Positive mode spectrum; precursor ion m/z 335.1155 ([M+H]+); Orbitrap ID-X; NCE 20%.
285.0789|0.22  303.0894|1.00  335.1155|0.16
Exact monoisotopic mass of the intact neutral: 334.1084. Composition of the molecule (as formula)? C17H19ClN2O3. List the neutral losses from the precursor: CH4O (methanol) to 303.0894. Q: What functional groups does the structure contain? ester; methoxy; benzene ring; pyridine; aryl chloride. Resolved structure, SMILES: COC(=O)c1c(NC2CCCCC2)c2cccc(Cl)c2[nH]c1=O. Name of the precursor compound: METHYL 8-CHLORO-4-(CYCLOHEXYLAMINO)-2-OXO-1,2-DIHYDROQUINOLINE-3-CARBOXYLATE.
